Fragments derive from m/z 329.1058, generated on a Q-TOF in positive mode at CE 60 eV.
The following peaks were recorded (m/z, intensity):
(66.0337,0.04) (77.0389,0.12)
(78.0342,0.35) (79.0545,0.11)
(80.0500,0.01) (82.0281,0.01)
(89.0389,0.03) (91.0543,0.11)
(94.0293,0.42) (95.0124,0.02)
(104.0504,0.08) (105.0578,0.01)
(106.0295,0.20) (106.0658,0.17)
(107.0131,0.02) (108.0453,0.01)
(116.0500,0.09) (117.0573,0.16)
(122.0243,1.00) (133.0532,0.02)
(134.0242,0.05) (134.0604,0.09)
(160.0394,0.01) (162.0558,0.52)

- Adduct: [M+H]+
- Formula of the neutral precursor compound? C18H17ClN2O2
- Annotated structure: CC1Cc2cc(Cl)ccc2N1C(=O)c1cccn(C2CC2)c1=O
- State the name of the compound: 3-(5-chloro-2-methyl-2,3-dihydro-1H-indole-1-carbonyl)-1-cyclopropyl-1,2-dihydropyridin-2-one
